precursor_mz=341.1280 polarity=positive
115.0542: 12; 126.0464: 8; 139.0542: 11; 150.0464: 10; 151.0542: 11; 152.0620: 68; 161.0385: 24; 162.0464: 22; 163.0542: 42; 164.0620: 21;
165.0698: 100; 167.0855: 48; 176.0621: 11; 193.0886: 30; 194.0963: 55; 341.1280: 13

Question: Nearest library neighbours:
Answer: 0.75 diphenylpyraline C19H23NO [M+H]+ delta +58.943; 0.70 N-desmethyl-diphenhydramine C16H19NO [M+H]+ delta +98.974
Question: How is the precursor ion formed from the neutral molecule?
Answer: [M+H]+
Question: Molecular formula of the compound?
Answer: C22H16N2O2
Question: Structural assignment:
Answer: n1c(-c2ccc(C(=O)O)cc2)[nH]c(-c2ccccc2)c1-c1ccccc1
Question: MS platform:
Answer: Orbitrap ID-X, MSn scans merged into one pseudo-MS2
Question: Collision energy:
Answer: NCE 20/40/60 merged
